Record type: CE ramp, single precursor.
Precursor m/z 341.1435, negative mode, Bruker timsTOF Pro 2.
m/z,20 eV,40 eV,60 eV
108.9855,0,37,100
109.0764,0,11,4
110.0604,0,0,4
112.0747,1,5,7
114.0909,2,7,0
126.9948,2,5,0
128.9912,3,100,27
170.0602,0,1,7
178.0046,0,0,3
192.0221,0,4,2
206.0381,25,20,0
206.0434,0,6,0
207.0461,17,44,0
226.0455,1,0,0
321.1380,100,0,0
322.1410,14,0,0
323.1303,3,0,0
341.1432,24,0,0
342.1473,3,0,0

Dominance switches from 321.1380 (C17H22ClN2O2-) to 108.9855 (C6H2Cl-) across the collision energy range.
adduct	[M-H]-
fragments	321.1380 C17H22ClN2O2-, 206.0381 C11H9ClNO-, 128.9912 C6H3ClF-, 109.0764 C6H9N2-, 108.9855 C6H2Cl-
formula	C17H24ClFN2O2
smiles	CC(C)C(NC(=O)N1CCCC(CO)C1)c1ccc(Cl)cc1F
